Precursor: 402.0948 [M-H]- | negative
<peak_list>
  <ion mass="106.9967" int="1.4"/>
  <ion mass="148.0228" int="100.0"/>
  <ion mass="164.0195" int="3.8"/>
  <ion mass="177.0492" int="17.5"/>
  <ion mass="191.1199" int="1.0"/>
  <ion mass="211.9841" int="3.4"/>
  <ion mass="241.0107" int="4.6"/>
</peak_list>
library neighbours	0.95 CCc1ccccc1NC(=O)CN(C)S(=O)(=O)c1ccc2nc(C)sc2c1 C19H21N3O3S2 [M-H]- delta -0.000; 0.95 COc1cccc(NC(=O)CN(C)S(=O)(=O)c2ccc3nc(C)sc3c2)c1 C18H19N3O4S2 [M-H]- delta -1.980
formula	C19H21N3O3S2
fragments	241.0107 C9H9N2O2S2-; 211.9841 C8H6NO2S2-; 148.0228 C8H6NS-
smiles	Cc1ccc(C)c(NC(=O)CN(C)S(=O)(=O)c2ccc3nc(C)sc3c2)c1
instrument	Bruker timsTOF Pro 2
collision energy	60 eV
ccs	201.0
